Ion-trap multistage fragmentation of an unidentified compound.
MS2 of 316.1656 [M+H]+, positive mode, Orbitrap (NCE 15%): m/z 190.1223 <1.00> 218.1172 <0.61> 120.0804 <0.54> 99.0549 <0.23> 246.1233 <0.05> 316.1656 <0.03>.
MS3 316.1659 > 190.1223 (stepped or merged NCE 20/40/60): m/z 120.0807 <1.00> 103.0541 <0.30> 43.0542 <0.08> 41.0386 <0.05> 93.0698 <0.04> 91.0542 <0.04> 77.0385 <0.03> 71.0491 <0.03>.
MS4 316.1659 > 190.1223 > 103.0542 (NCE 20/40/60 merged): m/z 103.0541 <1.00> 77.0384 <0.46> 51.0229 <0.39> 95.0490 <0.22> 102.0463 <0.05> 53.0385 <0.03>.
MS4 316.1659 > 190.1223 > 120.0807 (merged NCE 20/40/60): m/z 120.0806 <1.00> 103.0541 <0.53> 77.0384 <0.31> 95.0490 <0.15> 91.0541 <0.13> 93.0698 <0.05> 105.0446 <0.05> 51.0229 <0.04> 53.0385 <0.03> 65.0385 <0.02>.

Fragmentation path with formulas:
C17H22N3O3+ -(C5H6N2O2)-> C12H16NO+ -(C4H9NO)-> C8H7+
C17H22N3O3+ -(C5H6N2O2)-> C12H16NO+ -(C4H6O)-> C8H10N+
1. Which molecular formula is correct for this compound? C17H21N3O3
2. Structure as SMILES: Cc1cc(NC(=O)C(Cc2ccccc2)NC(=O)C(C)C)no1
